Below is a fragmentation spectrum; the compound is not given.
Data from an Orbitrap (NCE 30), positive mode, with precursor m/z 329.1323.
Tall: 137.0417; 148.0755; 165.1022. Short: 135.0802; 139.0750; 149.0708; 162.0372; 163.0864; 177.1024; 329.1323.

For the [M+H]+ case the neutral comes to 329.1323 - 1.0073 = 328.1250 Da.
Accurate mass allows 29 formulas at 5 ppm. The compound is C18H20N2O2S (+1.4 ppm, 10 rings plus double bonds).
So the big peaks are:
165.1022 C9H13N2O+, loss of C9H8OS
163.0864 C9H11N2O+, loss of C9H10OS
148.0755 C9H10NO+, loss of C9H11NOS
137.0417 C8H9S+, loss of C10H12N2O2
Structural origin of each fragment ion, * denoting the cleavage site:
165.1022 *NN=Cc1ccc(C)c(OC)c1
163.0864 *NN=Cc1ccc(C)c(OC)c1
148.0755 *N=Cc1ccc(C)c(OC)c1
137.0417 *CSc1ccccc1C
Note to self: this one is COc1cc(C=NNC(=O)CSc2ccccc2C)ccc1C, C18H20N2O2S.
